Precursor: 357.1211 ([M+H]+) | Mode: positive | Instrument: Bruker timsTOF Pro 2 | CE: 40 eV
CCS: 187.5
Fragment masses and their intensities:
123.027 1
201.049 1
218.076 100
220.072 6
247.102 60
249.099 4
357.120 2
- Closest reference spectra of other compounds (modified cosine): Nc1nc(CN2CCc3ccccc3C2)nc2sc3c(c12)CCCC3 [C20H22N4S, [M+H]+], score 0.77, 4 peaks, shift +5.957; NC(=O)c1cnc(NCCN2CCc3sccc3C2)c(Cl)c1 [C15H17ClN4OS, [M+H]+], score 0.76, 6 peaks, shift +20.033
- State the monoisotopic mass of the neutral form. 356.1129
- Molecular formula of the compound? C18H20N4S2
- formula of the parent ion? C18H21N4S2+
- Functional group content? tertiary amine; thiophene; pyrimidine
- Proposed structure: Nc1nc(CN2CCc3sccc3C2)nc2sc3c(c12)CCCC3
